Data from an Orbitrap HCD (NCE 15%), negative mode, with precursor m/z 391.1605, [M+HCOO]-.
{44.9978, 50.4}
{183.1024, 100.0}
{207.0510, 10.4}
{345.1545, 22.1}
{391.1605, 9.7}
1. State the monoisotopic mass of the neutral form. 346.1628
2. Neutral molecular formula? C16H26O8
3. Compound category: Lipids and lipid-like molecules > Prenol lipids > Terpene glycosides
4. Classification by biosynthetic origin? Terpenoids; Monoterpenoids
5. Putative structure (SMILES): C1(CO)OC(OC(=O)C(C)=CCCC(C)=CCO)C(O)C(O)C1O
6. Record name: [(2S,3R,4S,5S,6R)-3,4,5-trihydroxy-6-(hydroxymethyl)oxan-2-yl] (2E,6E)-8-hydroxy-2,6-dimethylocta-2,6-dienoate
7. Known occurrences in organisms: Radermachera sinica, Penstemon virens
